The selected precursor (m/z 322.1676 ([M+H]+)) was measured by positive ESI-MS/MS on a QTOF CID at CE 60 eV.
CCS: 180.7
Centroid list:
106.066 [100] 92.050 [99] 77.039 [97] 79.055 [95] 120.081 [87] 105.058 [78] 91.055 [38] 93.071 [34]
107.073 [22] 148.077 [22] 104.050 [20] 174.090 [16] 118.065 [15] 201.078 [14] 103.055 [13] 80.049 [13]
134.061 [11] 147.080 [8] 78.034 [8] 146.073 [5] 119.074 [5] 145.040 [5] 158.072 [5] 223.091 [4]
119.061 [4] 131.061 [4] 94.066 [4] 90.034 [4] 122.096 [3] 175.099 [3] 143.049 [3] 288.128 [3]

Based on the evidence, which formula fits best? C18H19N5O
Structure, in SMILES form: c1cc(C(=O)Nc2cccc(-c3ncn(C)n3)c2)cnc1C(C)C
